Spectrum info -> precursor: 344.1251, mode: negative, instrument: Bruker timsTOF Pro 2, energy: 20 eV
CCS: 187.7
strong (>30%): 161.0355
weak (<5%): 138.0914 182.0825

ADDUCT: [M-H]-
CANDIDATE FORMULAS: C17H19N3O5 (-0.3 ppm), C16H22F2NO3P (+5.3 ppm), C12H20ClF4N5 (-5.7 ppm), C19H21FNO2P (+8.6 ppm), C16H20N5O2P (-8.9 ppm); 63 CHNOPSFCl formulas within 10 ppm
FORMULA: C17H19N3O5
SMILES: c1(=O)[nH]c(=O)n(CCC(=O)N2CCCC2CC(=O)O)c2ccccc12
